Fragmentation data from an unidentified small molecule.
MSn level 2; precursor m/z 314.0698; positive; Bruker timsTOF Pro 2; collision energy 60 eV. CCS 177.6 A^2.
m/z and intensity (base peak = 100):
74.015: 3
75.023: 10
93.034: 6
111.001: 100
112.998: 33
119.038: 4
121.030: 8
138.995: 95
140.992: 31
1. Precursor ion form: [M+H]+
2. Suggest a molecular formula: C16H12ClN3O2
3. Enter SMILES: Cc1nnc(-c2ccc(NC(=O)c3ccc(Cl)cc3)cc2)o1
